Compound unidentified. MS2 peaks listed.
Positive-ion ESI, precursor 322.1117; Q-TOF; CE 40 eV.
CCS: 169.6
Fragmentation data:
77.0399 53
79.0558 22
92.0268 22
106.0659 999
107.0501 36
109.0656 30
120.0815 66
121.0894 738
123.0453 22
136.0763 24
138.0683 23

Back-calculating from [M+H]+, 322.1117 - 1.0073 yields a neutral mass of 321.1044 Da.
formula_candidates=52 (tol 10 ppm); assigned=C16H19NO4S; error=+2.9 ppm; rdbe=8
Major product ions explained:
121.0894 C8H11N+, loss of C8H9O4S
120.0815 C8H10N+, loss of C8H10O4S
109.0656 C7H9O+, loss of C9H11NO3S
107.0501 C7H7O+, loss of C9H13NO3S
106.0659 C7H8N+, loss of C9H12O4S
77.0399 C6H5+, loss of C10H15NO4S; phenyl
Spectrum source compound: CCc1ccccc1NS(=O)(=O)c1cc(OC)ccc1OC, C16H19NO4S.
